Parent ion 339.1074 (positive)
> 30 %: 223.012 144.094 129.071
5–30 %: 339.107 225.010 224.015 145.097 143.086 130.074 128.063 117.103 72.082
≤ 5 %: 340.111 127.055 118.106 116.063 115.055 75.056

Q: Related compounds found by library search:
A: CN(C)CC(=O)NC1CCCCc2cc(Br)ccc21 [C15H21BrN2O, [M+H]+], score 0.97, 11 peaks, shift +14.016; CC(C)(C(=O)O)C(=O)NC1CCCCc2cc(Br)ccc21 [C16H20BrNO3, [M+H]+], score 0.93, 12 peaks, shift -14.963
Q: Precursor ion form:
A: [M+H]+
Q: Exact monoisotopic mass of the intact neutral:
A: 338.0994
Q: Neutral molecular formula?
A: C16H23BrN2O
Q: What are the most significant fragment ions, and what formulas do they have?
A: 223.012 C11H12Br+; 144.094 C11H12+; 129.071 C10H9+; 128.063 C10H8+; 117.103 C5H13N2O+
Q: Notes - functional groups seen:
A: amide, secondary amine, benzene ring, aryl bromide
Q: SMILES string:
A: CC(C)NCC(=O)NC1CCCCc2cc(Br)ccc21
Q: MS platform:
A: Bruker timsTOF Pro 2
Q: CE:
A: stepped 20/40/60 eV
Q: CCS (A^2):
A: 181.5
